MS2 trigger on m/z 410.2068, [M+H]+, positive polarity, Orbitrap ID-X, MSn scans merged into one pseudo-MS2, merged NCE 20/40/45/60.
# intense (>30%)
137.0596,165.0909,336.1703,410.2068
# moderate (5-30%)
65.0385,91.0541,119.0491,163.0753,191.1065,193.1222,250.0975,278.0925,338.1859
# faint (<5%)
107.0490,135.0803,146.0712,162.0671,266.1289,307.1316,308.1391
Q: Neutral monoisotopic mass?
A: 409.2002
Q: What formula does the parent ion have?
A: C23H28N3O4+
Q: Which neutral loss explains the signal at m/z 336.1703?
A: C3H6O2
Q: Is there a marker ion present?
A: 107.0490 = hydroxybenzyl, 91.0541 = benzyl/tropylium
Q: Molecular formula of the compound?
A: C23H27N3O4
Q: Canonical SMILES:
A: CCOC(=O)c1nc(NCCc2ccc(OCC)c(OCC)c2)c2ccccc2n1
Q: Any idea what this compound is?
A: ethyl 4-{[2-(3,4-diethoxyphenyl)ethyl]amino}quinazoline-2-carboxylate
